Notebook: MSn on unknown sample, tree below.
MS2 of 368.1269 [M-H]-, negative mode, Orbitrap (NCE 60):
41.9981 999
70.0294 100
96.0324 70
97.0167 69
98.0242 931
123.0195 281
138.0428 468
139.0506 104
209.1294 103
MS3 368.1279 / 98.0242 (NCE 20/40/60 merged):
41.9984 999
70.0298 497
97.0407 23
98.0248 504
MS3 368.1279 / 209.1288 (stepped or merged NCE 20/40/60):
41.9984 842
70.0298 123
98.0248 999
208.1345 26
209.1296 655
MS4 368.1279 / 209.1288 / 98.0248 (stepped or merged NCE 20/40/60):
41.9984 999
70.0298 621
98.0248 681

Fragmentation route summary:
C16H22N3O5S-, minus C12H18N2O3S gives C4H4NO2-
C16H22N3O5S-, minus C5H5NO3S gives C11H17N2O2-, minus C7H13N gives C4H4NO2-
Formula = C16H23N3O5S
Smiles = Cc1noc(C)c1S(=O)(=O)NC(=O)C1CC(=O)N(C2CCCCC2)C1
